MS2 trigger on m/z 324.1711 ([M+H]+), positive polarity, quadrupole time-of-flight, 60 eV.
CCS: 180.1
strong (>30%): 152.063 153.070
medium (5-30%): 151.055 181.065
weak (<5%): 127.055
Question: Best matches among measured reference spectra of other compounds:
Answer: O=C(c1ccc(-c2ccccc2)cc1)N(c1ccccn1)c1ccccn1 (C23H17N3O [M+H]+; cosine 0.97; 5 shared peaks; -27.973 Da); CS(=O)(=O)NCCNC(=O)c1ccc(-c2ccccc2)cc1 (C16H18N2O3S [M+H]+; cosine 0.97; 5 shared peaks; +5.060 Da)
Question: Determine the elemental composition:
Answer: C19H21N3O2
Question: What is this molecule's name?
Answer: 4-{[1,1'-biphenyl]-4-carbonyl}-1,4-diazepane-1-carboxamide
Question: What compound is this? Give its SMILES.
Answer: NC(=O)N1CCCN(C(=O)c2ccc(-c3ccccc3)cc2)CC1
